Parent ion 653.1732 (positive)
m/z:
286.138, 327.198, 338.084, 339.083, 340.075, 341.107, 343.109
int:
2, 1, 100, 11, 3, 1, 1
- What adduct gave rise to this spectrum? [2M+Na]+
- What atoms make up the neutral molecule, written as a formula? C17H17NO3S
- Formula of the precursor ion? C34H34N2NaO6S2+
- Instrument: Bruker timsTOF Pro 2
- Energy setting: 40 eV
- Collision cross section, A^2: 239.5
